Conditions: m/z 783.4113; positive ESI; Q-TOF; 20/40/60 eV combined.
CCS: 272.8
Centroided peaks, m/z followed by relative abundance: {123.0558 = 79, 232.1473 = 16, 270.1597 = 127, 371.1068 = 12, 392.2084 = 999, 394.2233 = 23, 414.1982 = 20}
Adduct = [2M+H]+
Formula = C22H25N5O2
Fragments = 392.2084 C22H26N5O2+; 270.1597 C16H20N3O+; 123.0558 C6H7N2O+
Rdbe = 13
Smiles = n1c(Cc2ccccc2)noc1C12CCCC1CN(C(=O)c1c[nH]c(CC)n1)C2
